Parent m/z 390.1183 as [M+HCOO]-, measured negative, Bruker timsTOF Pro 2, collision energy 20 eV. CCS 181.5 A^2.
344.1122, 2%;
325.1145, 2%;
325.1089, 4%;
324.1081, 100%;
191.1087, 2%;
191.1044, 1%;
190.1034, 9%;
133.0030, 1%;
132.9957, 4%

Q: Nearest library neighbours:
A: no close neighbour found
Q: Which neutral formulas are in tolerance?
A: C14H23F4NS2 (-2.0 ppm), C16H21F2NO3S (-2.7 ppm), C11H16F5N5O2 (-6.7 ppm); 66 CHNOPSFCl formulas within 10 ppm
Q: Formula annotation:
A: C16H21F2NO3S
Q: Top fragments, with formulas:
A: 324.1081 C16H19FNO3S-; 190.1034 C12H13FN-
Q: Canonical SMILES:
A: CC(C(=O)NCC1(c2c(F)cccc2F)CCCC1)S(C)(=O)=O
